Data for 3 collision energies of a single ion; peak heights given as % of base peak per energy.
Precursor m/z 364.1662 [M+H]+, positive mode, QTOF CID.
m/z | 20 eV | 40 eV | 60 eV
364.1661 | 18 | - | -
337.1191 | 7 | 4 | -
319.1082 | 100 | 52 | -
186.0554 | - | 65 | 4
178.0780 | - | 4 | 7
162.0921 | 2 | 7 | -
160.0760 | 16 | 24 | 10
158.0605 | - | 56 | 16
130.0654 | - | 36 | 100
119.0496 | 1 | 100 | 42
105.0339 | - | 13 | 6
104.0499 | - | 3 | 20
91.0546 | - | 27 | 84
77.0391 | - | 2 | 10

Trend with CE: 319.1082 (C19H15N2O3+) dominant early, 130.0654 (C9H8N+) dominant late.
FRAGMENTS: 319.1082 C19H15N2O3+, 186.0554 C11H8NO2+, 160.0760 C10H10NO+, 158.0605 C10H8NO+, 130.0654 C9H8N+, 119.0496 C8H7O+, 105.0339 C7H5O+, 104.0499 C7H6N+
FORMULA: C21H21N3O3
NAME: N-{[3-(ethylcarbamoyl)phenyl]methyl}-4-methyl-2-phenyl-1,3-oxazole-5-carboxamide
SMILES: CCNC(=O)c1cccc(CNC(=O)c2oc(-c3ccccc3)nc2C)c1
